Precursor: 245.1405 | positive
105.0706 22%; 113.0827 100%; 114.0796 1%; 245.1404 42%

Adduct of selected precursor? [M+H]+. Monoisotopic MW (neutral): 244.1324. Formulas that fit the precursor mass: C5H18ClFN8 (+2.2 ppm), C13H16N4O (+3.3 ppm), C7H18F2N4O3 (-6.0 ppm), C12H20O5 (+8.8 ppm); 9 CHNOPSFCl formulas within 10 ppm. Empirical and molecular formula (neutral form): C13H16N4O. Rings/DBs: 8. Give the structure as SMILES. Cc1nnc(NC(=O)C(C)c2ccccc2)n1C. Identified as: N-(4,5-dimethyl-4H-1,2,4-triazol-3-yl)-2-phenylpropanamide. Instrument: Bruker timsTOF Pro 2. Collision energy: 20 eV. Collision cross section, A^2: 154.6.
